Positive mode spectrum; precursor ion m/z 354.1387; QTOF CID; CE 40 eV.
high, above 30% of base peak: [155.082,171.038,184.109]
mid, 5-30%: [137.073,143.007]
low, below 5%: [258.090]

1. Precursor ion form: [M+H]+
2. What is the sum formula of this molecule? C17H21ClFN3O2
3. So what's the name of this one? [2-(3-chloro-2-fluorophenyl)propan-2-yl]({[5-(oxan-3-yl)-1,3,4-oxadiazol-2-yl]methyl})amine
4. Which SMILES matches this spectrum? CC(C)(NCc1nnc(C2CCCOC2)o1)c1cccc(Cl)c1F
